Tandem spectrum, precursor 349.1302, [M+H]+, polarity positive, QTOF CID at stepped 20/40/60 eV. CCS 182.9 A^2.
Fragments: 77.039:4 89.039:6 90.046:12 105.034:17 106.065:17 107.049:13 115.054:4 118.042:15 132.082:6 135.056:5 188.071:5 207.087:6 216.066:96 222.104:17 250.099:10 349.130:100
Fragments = 222.104 C14H12N3+; 216.066 C12H10NO3+; 107.049 C7H7O+; 106.065 C7H8N+; 105.034 C7H5O+
Diagnostic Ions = 105.034 = benzoyl; 77.039 = phenyl
Formula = C19H16N4O3
Groups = amide, imide, benzene ring, pyrazole
Smiles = O=C(Nc1cccc2cn[nH]c12)c1ccc(CN2C(=O)CCC2=O)cc1
